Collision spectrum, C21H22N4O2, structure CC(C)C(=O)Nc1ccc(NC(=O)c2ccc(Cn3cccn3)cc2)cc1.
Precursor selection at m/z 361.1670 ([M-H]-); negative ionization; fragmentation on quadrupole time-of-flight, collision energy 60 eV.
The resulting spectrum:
strong (>30%): 67.030 [C3H3N2-] 133.040 [C7H5N2O-]
medium (5-30%): 105.046 [C6H5N2-] 203.081 [C11H11N2O2-]
weak (<5%): 157.076 [C10H9N2-] 160.076 [C10H10NO-] 176.097 [C10H12N2O-]
CCS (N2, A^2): 203.6
